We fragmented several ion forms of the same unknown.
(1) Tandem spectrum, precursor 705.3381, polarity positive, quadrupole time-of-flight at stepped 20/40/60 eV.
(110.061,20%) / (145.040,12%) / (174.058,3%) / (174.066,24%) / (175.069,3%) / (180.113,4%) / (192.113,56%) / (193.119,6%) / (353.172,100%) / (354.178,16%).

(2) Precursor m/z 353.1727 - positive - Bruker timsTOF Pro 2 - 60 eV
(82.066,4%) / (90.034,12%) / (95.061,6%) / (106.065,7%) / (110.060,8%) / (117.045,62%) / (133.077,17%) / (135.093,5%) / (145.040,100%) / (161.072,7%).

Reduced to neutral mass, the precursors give 352.1654 from 705.3381 as [2M+H]+, 352.1654 from 353.1727 as [M+H]+.
Formula	C18H20N6O2
Fragments	from the [M+H]+ precursor, 145.040 C8H5N2O+; 133.077 C8H9N2+; 117.045 C7H5N2+; 110.060 C6H8NO+; 90.034 C6H4N+
Smiles	CN1C(=O)CC(CNC(=O)c2cccc3[nH]cnc23)C1c1cnn(C)c1
